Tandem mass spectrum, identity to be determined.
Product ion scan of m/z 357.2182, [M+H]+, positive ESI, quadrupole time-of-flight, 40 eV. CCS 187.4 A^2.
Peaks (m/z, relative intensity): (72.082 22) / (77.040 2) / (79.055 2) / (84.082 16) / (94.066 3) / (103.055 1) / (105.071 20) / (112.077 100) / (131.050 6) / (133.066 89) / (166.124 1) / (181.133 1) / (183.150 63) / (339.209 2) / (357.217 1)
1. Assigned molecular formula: C21H28N2O3
2. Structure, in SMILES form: O=C(CC1CCOc2ccccc21)N1CCC(C(=O)N2CCCC2)CC1
